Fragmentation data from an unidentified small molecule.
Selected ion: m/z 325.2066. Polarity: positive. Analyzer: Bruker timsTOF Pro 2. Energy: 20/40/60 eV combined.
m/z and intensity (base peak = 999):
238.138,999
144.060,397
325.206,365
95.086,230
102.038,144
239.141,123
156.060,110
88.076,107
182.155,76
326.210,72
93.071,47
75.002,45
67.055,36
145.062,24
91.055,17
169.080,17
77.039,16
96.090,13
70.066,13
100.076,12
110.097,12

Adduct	[M+H]+
Neutral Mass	324.1984
Fragments	238.138 C12H20N3S+, 156.060 C6H10N3S+, 144.060 C5H10N3S+, 95.086 C7H11+, 88.076 C4H10NO+
Formula	C16H28N4OS
Smiles	CC(C)c1nsc(NCC2(N3CCOCC3)CCCCC2)n1
Name	N-{[1-(morpholin-4-yl)cyclohexyl]methyl}-3-(propan-2-yl)-1,2,4-thiadiazol-5-amine
